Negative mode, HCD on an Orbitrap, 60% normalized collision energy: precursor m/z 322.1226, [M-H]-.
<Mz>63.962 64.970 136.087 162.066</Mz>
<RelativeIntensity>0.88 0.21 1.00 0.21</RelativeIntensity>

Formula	C15H21N3O3S
Fragments	162.066 C8H8N3O-; 136.087 C7H10N3-; 64.970 HO2S-; 63.962 O2S-
Smiles	C1C(C(=O)Nc2n[nH]c(C3CC3)c2C)C12CCS(=O)(=O)CC2
